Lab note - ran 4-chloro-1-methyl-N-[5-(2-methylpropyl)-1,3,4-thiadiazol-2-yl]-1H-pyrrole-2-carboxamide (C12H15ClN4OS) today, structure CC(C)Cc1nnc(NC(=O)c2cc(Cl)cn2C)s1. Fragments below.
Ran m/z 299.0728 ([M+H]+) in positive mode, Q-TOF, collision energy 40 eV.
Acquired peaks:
78.035:5 87.000:6 114.011:14 142.006:100 184.054:14
CCS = 170.8
